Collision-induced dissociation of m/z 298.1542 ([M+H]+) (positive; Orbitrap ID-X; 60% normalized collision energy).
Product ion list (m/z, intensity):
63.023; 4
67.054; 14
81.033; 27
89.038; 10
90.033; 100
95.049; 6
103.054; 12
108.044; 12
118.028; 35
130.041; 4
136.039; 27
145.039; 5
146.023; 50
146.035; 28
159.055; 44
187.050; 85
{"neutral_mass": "297.1477", "precursor_ion": "C17H20N3O2+", "formula": "C17H19N3O2", "smiles": "Cc1nnc(-c2ccc(C(=O)N3CCC(C4CC4)C3)cc2)o1"}
